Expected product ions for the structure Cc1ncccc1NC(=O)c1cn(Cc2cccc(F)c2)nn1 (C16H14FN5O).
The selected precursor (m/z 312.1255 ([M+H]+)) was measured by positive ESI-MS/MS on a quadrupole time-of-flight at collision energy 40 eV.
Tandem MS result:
119.0609 | 1.000 / 118.0531 | 0.302 / 121.0767 | 0.256 / 133.0767 | 0.217 / 135.0559 | 0.207 / 109.0454 | 0.172 / 149.0719 | 0.139 / 93.0573 | 0.135 / 131.0610 | 0.105 / 175.0747 | 0.100 / 92.0496 | 0.080
CCS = 180.8
